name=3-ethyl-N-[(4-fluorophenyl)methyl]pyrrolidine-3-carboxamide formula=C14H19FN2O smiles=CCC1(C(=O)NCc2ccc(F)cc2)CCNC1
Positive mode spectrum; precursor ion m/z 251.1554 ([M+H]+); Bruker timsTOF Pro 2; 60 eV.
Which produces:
109.046 100 C7H6F+
98.097 33 C6H12N+
96.083 7 C6H10N+
89.039 6 C7H5+
83.074 4 C5H9N+
83.030 31
82.067 5 C5H8N+
81.070 8 C6H9+
79.055 4
70.067 3 C4H8N+
69.059 7 C4H7N+
68.051 26 C4H6N+
